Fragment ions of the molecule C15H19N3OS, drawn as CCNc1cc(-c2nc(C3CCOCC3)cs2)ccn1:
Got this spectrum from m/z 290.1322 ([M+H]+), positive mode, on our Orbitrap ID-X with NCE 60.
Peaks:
dominant (30-100%): 204.0588 [C10H10N3S+],205.0666 [C10H11N3S+],218.0745 [C11H12N3S+],232.0903 [C12H14N3S+],262.1009 [C13H16N3OS+] | intermediate (5-30%): 65.0381 [C5H5+],91.0537,97.0101,99.0257,120.0551,127.0319,290.1325 [C15H20N3OS+]
